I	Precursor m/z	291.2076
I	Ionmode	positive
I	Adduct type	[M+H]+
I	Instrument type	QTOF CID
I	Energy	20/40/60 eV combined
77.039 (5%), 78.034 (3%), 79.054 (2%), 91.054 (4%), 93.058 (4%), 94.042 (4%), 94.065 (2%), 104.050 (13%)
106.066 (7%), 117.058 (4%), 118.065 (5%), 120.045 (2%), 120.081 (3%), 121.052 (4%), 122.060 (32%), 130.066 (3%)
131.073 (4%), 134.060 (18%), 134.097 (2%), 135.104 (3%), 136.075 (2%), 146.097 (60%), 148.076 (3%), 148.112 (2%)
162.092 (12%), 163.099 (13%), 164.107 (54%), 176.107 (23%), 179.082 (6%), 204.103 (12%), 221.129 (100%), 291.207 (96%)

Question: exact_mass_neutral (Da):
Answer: 290.1994
Question: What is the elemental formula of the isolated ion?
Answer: C17H27N2O2+
Question: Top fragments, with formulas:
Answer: 221.129 C12H17N2O2+; 176.107 C11H14NO+; 164.107 C10H14NO+; 146.097 C10H12N+; 122.060 C7H8NO+
Question: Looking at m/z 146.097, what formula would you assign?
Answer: C10H12N+
Question: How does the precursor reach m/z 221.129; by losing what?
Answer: C5H10
Question: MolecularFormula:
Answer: C17H26N2O2
Question: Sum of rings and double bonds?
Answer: 6
Question: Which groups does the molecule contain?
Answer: amide, aniline nitrogen, benzene ring, pyrrolidine
Question: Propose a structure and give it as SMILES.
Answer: CCC(C)(C)NC(=O)COc1cccc(N2CCCC2)c1
